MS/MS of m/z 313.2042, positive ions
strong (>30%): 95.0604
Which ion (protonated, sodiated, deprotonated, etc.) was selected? [M+H]+. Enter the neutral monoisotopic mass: 312.1962. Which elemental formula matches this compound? C15H25FN4O2. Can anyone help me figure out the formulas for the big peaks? 95.0604 C5H7N2+. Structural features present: amide, tertiary amine, pyrrolidine, pyrazole. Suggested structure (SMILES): CCOCC(=O)N(C)CC1CC(F)CN1Cc1cnn(C)c1. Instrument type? Bruker timsTOF Pro 2. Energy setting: 60 eV. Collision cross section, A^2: 171.4.
